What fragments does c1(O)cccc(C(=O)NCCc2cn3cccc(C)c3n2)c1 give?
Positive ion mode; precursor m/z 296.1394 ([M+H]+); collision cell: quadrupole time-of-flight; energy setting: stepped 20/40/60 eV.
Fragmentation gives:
(65.0392,3) "C5H5+"
(92.0502,8) "C6H6N+"
(93.0342,16) "C6H5O+"
(121.0292,21) "C7H5O2+"
(143.0613,2) "C9H7N2+"
(144.0688,3) "C9H8N2+"
(146.0841,2) "C9H10N2+"
(147.0921,3) "C9H11N2+"
(158.0844,2) "C10H10N2+"
(159.0926,100) "C10H11N2+"
(296.1397,69) "C17H18N3O2+"
CCS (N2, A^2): 170.7
